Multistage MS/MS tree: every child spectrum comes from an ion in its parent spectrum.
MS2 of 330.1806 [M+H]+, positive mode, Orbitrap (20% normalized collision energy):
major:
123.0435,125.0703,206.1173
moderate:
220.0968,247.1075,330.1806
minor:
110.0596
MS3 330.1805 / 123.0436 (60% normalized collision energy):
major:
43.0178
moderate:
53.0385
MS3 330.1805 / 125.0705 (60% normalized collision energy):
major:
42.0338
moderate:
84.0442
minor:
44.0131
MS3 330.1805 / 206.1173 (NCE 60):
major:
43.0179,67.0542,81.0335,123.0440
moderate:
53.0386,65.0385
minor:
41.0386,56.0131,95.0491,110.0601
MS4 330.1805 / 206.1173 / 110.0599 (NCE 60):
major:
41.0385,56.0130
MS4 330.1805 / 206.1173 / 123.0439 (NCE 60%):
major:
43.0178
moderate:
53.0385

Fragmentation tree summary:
C18H24N3O3+, minus C11H17N3O gives C7H7O2+
C18H24N3O3+, minus C12H15NO2 gives C6H9N2O+
C18H24N3O3+, minus C6H8N2O gives C12H16NO2+, minus C6H8O gives C6H8NO+
C18H24N3O3+, minus C6H8N2O gives C12H16NO2+, minus C5H9N gives C7H7O2+
{"formula": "C18H23N3O3", "smiles": "Cc1cc(OC2CCN(C(=O)c3cc(C)oc3C)CC2)nc(C)n1"}
